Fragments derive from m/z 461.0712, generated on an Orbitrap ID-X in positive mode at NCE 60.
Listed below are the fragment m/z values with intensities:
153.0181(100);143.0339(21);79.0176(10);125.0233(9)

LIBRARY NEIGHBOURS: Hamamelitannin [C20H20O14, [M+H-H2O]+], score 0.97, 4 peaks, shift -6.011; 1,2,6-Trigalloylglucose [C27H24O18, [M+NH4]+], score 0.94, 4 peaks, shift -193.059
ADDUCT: [M+H-H2O]+
FORMULA: C21H18O13
FRAGMENTS: 153.0181 C7H5O4+; 143.0339 C6H7O4+; 125.0233 C6H5O3+; 79.0176 C5H3O+
CLASS: Benzoic acids and derivatives
NP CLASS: Shikimates and Phenylpropanoids; Phenolic acids (C6-C1)
NAME: 3,5-Di-O-galloylshikimic acid
SMILES: O=C(O)C1=CC(OC(=O)c2cc(O)c(O)c(O)c2)C(O)C(OC(=O)c2cc(O)c(O)c(O)c2)C1
REPORTED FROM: Castanopsis sieboldii, Castanopsis cuspidata
